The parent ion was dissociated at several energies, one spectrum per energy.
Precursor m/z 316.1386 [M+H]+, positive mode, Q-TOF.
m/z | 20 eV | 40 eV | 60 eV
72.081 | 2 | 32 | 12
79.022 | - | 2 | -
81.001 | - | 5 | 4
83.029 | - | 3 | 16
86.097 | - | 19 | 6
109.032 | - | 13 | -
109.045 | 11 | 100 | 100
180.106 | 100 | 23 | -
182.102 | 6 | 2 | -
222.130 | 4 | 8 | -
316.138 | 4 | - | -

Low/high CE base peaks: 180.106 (C7H18NO2S+) / 109.045 (C7H6F+).
Which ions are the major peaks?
180.106 C7H18NO2S+, 109.045 C7H6F+, 109.032 C3H9O2S+, 86.097 C5H12N+, 72.081 C4H10N+
What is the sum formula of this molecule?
C15H22FNO3S
Structure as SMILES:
CCN(C(=O)Cc1cccc(F)c1)C(C)CS(=O)(=O)CC
